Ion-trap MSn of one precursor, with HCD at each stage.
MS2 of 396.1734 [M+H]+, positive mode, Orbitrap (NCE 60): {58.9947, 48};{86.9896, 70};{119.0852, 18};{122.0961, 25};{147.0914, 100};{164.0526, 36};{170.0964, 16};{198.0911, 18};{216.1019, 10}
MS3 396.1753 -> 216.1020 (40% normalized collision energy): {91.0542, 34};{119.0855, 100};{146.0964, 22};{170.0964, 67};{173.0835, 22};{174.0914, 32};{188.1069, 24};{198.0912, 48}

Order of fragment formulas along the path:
C22H26N3O2S+ -(C9H12N2S)-> C13H14NO2+
Molecular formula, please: C22H25N3O2S
What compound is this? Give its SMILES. C(=O)(CC1SC(Nc2ccc(C)c(C)c2)=NC1=O)Nc1c(C)cc(C)cc1C
